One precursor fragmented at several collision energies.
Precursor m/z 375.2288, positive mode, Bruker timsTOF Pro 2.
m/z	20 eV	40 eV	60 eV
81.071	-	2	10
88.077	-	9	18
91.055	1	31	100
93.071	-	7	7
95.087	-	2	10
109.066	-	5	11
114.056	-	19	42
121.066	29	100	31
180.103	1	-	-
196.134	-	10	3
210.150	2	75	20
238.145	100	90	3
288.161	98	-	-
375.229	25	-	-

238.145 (C13H20NO3+) is most intense at low collision energy but is overtaken by 91.055 (C7H7+) at high collision energy.
Precursor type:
[M+H]+
Write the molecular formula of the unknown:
C21H30N2O4
What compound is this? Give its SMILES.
COc1ccccc1CNC(=O)CC1(CC(=O)N2CCOCC2)CCCC1
